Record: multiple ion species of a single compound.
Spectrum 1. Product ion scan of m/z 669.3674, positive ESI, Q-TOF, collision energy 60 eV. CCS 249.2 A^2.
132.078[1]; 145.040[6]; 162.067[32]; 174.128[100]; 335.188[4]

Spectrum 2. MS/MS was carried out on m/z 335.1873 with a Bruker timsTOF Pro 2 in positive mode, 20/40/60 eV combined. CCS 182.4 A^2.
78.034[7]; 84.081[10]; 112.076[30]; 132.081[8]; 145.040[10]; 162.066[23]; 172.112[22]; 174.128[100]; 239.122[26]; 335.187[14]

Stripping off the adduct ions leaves 334.1801 from 669.3674 as [2M+H]+; 334.1800 from 335.1873 as [M+H]+.
Q: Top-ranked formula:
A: C20H22N4O
Q: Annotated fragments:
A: from the [2M+H]+ precursor, 335.188 C20H23N4O+; 174.128 C12H16N+; 162.067 C8H8N3O+; 145.040 C8H5N2O+
Q: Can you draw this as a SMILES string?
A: C1CCCN1c1cccc(C(C)Nc2cc(=O)n3ccccc3n2)c1
Q: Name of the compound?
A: 2-({1-[3-(pyrrolidin-1-yl)phenyl]ethyl}amino)-4H-pyrido[1,2-a]pyrimidin-4-one
